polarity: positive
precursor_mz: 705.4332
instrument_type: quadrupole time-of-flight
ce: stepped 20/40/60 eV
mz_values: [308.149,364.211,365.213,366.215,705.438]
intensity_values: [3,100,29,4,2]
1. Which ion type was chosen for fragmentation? [2M+Na]+
2. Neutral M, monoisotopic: 341.2216
3. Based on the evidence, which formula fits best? C19H27N5O
4. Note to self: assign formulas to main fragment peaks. 364.211 C19H27N5NaO+
5. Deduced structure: CN(C)c1ncccc1CNC(=O)c1cc(C2CC2)nn1C(C)(C)C
